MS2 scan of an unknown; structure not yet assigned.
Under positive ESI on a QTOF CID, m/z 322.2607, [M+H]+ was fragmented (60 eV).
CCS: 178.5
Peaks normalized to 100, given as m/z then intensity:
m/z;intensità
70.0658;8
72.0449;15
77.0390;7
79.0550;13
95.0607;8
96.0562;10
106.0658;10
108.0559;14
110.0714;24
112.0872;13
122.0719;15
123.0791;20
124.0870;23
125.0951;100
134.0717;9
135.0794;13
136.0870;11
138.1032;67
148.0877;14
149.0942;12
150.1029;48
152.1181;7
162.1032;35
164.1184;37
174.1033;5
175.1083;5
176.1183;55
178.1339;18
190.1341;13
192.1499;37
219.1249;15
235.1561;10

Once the [M+H]+ adduct is accounted for, M = 322.2607 - 1.0073 = 321.2534 Da.
With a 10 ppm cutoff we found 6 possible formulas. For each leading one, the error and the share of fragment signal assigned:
C17H31N5O +1.8 ppm, 94%
C14H32FN5O2 -1.8 ppm, 3%
C15H36N3O2P -3.4 ppm, 5%
C14H35N5OS -8.7 ppm, 3%
best_formula=C17H31N5O ppm_error=+1.8 rdbe=5
Top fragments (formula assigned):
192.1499 C11H18N3+, loss of C6H14N2O
178.1339 C10H16N3+, loss of C7H16N2O
176.1183 C10H14N3+, loss of C7H18N2O
164.1184 C9H14N3+, loss of C8H18N2O
162.1032 C9H12N3+, loss of C8H20N2O
150.1029 C8H12N3+, loss of C9H20N2O
138.1032 C7H12N3+, loss of C10H20N2O
124.0870 C6H10N3+, loss of C11H22N2O
110.0714 C5H8N3+, loss of C12H24N2O
Candidate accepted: CCN(C(=O)N1CCC(Cc2n[nH]c(C(C)C)n2)CC1)C(C)C, C17H31N5O.
